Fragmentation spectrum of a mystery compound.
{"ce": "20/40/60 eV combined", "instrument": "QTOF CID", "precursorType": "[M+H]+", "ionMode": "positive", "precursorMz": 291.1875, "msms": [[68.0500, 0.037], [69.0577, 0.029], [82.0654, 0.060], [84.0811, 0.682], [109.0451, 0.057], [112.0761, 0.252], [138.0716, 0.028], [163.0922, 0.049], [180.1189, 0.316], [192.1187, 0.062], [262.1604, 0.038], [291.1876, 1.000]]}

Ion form [M+H]+; neutral M computed as 291.1875 - 1.0073 = 290.1802.
Q: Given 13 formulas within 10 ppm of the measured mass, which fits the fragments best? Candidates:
C14H24F2N2O2 -1.2 ppm, 66%
C17H23FN2O +2.7 ppm, 100%
C9H22N8O3 -4.4 ppm, 66%
C10H20F2N8 +8.0 ppm, 82%
C12H26N4O2S +8.9 ppm, 91%
Only C17H23FN2O explains m/z 109.0451, assigning it to C7H6F+; C12H26N4O2S does not.
Most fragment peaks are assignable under C17H23FN2O, so it is kept (+2.7 ppm, RDBE 7).
Observed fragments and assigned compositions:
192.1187 C12H15FN+, loss of C5H9NO
180.1189 C11H15FN+, loss of C6H9NO
163.0922 C11H12F+, loss of C6H12N2O
112.0761 C6H10NO+, loss of C11H14FN
109.0451 C7H6F+, loss of C10H18N2O; fluorobenzyl
84.0811 C5H10N+, loss of C12H14FNO
82.0654 C5H8N+, loss of C12H16FNO
Annotation: O=C(N1CC(c2ccc(F)cc2)CC1C)C1(C)CCNC1, C17H23FN2O
